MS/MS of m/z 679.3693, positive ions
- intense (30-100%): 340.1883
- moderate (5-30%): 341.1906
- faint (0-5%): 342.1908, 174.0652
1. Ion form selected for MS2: [2M+H]+
2. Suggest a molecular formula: C17H21N7O
3. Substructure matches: amide, pyridine, pyrazole
4. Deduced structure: CCc1nnc2n1CC(NC(=O)c1cnc3c(c1)c(C)nn3C)CC2
5. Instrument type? Bruker timsTOF Pro 2
6. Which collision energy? 40 eV
7. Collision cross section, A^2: 242.1
